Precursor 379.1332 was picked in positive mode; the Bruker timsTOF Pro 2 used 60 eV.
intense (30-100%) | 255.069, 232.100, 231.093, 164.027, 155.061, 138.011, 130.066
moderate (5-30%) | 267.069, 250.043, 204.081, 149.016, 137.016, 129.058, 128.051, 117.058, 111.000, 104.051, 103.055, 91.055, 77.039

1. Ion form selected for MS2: [M+H]+
2. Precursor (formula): C21H20ClN4O+
3. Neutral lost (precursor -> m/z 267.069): C5H8N2O
4. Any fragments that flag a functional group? 77.039 = phenyl
5. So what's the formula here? C21H19ClN4O
6. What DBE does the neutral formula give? 14
7. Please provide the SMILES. C#CCNC(=O)N(C)Cc1cn(-c2ccccc2)nc1-c1ccc(Cl)cc1
8. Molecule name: 1-{[3-(4-chlorophenyl)-1-phenyl-1H-pyrazol-4-yl]methyl}-1-methyl-3-(prop-2-yn-1-yl)urea
